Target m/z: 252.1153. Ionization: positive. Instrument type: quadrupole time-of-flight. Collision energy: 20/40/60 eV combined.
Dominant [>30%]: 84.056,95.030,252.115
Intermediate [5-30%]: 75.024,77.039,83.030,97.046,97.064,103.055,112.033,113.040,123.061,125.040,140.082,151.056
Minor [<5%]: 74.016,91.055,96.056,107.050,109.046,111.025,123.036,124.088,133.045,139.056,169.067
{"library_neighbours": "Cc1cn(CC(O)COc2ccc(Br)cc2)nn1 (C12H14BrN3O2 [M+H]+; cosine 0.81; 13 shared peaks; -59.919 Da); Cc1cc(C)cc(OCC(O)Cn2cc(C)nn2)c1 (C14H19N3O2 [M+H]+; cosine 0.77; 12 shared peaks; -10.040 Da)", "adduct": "[M+H]+", "neutral_mass": "251.1070", "candidate_formulas": "C14H18ClNO (+1.3 ppm), C13H18NO2P (+2.0 ppm), C12H14FN3O2 (+4.1 ppm), C9H18FN3O2S (-9.4 ppm); 11 CHNOPSFCl formulas within 10 ppm", "formula": "C12H14FN3O2", "diagnostic_ions": "109.046 = fluorobenzyl", "smiles": "c1cc(OCC(O)Cn2cc(C)nn2)ccc1F"}
